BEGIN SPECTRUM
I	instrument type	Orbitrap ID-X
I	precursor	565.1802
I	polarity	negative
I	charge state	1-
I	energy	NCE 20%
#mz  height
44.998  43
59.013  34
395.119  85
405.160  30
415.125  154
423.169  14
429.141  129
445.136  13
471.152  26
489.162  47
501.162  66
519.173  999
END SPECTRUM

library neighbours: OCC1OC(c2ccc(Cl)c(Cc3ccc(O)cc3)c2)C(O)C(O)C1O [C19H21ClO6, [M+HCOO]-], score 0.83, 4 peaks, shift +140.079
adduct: [M+HCOO]-
neutral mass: 520.1821
formula: C26H27F3N2O6
fragments: 519.173 C26H26F3N2O6-; 501.162 C26H24F3N2O5-; 489.162 C25H24F3N2O5-
class: N-alkylindoles
smiles: CC(C)(CO)c1cc2cc(NC(=O)C3(c4ccc5c(c4)OC(F)(F)O5)CC3)c(F)cc2n1CC(O)CO
name: Tezacaftor
